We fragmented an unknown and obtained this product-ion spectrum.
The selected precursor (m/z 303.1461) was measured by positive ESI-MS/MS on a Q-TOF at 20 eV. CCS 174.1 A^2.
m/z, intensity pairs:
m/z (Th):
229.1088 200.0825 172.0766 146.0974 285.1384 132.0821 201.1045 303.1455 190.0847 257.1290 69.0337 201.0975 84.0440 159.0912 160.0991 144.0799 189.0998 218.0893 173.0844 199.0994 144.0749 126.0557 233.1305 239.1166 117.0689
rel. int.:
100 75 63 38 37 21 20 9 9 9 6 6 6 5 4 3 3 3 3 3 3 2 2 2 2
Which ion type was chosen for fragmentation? [M+H]+. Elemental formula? C15H18N4O3. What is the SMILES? Cc1cccc(-n2nnc(C(=O)NCC(C)C(=O)O)c2C)c1.
